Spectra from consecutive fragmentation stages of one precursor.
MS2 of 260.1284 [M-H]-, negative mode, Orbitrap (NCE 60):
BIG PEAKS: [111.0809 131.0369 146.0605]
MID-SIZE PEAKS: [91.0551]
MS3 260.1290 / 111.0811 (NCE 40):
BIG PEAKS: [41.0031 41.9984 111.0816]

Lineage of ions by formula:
C15H18NO3-, minus C8H7NO2 gives C7H11O-
Based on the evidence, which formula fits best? C15H19NO3. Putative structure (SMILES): C(C(=O)O)N(C)C(=O)C1(c2ccccc2)CCCC1.
